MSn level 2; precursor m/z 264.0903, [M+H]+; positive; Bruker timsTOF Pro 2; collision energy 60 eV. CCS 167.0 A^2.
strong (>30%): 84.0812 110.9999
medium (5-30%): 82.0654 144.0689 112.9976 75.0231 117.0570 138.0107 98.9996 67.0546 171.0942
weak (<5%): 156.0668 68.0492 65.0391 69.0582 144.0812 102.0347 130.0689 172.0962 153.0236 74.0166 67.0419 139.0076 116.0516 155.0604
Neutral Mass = 263.0825
Candidate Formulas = C8H11F2N5O3 (+0.1 ppm), C13H14ClN3O (+1.8 ppm), C6H11ClFN9 (+7.7 ppm); 22 CHNOPSFCl formulas within 10 ppm
Formula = C13H14ClN3O
Precursor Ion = C13H15ClN3O+
Diagnostic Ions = 84.0812 = tetrahydropyridinium (piperidine type)
Smiles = c1(Cl)ccc(-c2noc(C3CCCNC3)n2)cc1
Name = 3-[3-(4-chlorophenyl)-1,2,4-oxadiazol-5-yl]piperidine
